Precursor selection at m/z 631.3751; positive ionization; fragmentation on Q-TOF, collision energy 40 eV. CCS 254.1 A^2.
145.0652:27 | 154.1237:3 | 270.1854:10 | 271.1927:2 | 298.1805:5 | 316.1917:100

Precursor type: [2M+H]+
Which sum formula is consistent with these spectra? C19H25NO3
Calculated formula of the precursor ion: C38H51N2O6+
Enter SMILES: CC(C)(C(=O)O)C1CCCN(C(=O)c2cccc(C3CC3)c2)C1
